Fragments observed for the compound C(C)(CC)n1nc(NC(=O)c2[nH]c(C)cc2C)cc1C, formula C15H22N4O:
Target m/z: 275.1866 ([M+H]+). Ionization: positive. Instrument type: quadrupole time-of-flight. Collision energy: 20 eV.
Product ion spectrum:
high (> 30 %)	180.114 [C9H14N3O+]
mid (5–30 %)	124.052 [C5H6N3O+] 154.135 [C8H16N3+]
low (≤ 5 %)	96.081 [C6H10N+] 98.073 [C4H8N3+] 275.187 [C15H23N4O+]
